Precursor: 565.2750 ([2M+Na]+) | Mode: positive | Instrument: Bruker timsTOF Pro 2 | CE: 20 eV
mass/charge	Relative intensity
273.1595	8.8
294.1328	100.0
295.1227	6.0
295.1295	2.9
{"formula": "C14H17N5O"}
